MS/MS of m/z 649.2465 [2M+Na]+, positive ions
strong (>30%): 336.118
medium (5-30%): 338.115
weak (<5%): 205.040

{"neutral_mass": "313.1283", "formula": "C14H23N3OS2", "smiles": "CCC(NC(=O)N1CCSC(C)(C)C1)c1ncc(C)s1", "instrument": "Bruker timsTOF Pro 2", "collision_energy": "stepped 20/40/60 eV", "ccs": "255.6"}
